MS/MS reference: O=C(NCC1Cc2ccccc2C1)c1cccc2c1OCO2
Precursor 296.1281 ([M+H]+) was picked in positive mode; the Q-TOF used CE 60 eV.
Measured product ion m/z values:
65.039 14 C5H5+
91.054 100 C7H7+
115.055 18 C9H7+
116.062 24 C9H8+
128.062 8 C10H8+
129.070 11 C10H9+
131.086 10 C10H11+
149.024 25 C8H5O3+
CCS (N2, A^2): 163.6
